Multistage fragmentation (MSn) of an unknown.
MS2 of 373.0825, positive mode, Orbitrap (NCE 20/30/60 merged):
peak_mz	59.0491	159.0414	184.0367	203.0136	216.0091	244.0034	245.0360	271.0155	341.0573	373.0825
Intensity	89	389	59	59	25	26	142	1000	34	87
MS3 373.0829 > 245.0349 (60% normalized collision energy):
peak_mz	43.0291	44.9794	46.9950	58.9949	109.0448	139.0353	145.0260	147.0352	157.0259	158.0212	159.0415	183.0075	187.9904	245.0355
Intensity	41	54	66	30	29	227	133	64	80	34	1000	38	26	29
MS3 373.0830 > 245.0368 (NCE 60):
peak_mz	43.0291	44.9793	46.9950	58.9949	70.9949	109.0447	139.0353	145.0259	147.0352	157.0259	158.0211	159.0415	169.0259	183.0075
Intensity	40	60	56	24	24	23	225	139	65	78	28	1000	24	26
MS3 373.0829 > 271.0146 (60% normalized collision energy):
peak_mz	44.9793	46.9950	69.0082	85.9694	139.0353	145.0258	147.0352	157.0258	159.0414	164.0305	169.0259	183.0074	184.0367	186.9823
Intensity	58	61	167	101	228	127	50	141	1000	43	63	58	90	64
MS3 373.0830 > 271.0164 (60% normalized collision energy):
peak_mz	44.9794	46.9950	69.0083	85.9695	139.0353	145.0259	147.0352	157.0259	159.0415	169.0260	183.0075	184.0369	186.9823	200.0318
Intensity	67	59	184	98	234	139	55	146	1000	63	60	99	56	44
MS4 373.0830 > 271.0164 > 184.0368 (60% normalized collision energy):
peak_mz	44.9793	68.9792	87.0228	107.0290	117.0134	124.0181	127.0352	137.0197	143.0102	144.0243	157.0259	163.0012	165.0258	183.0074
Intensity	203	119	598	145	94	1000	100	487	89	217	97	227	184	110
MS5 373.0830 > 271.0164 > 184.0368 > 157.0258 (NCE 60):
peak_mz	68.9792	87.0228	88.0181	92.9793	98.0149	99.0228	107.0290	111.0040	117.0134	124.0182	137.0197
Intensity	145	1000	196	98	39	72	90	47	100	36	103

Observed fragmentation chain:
C16H16F3N2O3S+ -(C5H10O2)-> C11H6F3N2OS+
Adduct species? [M+H]+. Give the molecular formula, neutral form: C16H15F3N2O3S. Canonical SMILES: CCC(C(=O)Nc1nc(-c2c(F)cc(F)cc2F)c(C)s1)C(=O)OC.
